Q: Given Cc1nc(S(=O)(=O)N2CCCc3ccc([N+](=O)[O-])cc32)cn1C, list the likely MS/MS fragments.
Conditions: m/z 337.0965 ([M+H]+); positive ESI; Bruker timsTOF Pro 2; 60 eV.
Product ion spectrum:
132.0814 = 100; 117.0584 = 39; 131.0741 = 36; 177.0665 = 34; 178.0732 = 18; 104.0506 = 17; 130.0655 = 14; 105.0711 = 9;
95.0611 = 7; 120.0813 = 5; 103.0554 = 5; 148.0764 = 4; 115.0556 = 3; 77.0393 = 3; 160.0645 = 2; 96.0688 = 2
CCS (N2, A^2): 232.7
